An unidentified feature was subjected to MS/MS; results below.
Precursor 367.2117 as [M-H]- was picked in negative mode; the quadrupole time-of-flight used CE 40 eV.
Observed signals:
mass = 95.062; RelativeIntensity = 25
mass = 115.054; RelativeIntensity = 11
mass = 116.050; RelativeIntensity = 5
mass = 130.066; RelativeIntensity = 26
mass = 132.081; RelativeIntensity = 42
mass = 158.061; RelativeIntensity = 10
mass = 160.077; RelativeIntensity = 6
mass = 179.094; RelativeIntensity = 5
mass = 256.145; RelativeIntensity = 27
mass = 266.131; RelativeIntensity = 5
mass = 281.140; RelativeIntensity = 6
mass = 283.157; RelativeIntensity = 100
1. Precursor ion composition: C21H27N4O2-
2. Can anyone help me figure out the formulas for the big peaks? 283.157 C16H19N4O-; 256.145 C15H18N3O-; 132.081 C9H10N-; 130.066 C9H8N-; 95.062 C5H7N2-
3. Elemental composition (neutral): C21H28N4O2
4. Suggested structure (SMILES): Cc1cc(CNC(=O)C2Cc3ccccc3CN2C(=O)CC(C)C)n(C)n1
